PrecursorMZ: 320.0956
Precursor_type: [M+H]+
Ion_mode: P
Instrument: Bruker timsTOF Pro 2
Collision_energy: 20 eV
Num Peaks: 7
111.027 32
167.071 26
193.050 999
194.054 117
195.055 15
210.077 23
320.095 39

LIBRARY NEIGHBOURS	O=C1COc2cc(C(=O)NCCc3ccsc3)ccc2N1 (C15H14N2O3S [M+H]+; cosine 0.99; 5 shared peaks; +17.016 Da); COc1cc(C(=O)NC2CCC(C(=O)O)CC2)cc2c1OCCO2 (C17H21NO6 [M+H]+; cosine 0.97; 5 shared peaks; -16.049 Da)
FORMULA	C16H17NO4S
FRAGMENTS	193.050 C10H9O4+; 111.027 C6H7S+
SMILES	COc1cc(C(=O)NCCc2ccsc2)cc2c1OCCO2
